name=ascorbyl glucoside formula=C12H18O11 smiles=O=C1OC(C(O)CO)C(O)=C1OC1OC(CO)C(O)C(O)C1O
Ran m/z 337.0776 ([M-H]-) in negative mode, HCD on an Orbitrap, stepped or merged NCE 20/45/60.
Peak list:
> 71.0135 <3> C3H3O2-
> 85.0291 <4> C4H5O2-
> 99.0084 <3> C4H3O3-
> 113.0241 <3> C5H5O3-
> 113.9955 <9> C4H2O4-
> 174.0167 <10> C6H6O6-
> 277.0555 <9> C10H13O9-
> 337.0761 <100> C12H17O11-
